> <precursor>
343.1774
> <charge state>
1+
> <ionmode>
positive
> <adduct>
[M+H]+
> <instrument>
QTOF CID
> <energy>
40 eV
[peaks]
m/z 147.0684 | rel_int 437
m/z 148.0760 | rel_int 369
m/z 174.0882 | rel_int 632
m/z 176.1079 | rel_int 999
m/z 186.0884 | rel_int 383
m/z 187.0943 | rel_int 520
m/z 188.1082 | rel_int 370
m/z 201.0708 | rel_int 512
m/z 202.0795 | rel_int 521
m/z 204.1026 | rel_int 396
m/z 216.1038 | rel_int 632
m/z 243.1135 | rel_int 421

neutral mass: 342.1692
precursor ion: C18H23N4O3+
fragments: 176.1079 C11H14NO+, 148.0760 C9H10NO+, 147.0684 C7H7N4+
formula: C18H22N4O3
rdbe: 10
groups: amide, benzene ring
smiles: Cc1ccc2c(c1)N(C(=O)c1cn(CC3(C)COC3)nn1)CC(C)O2
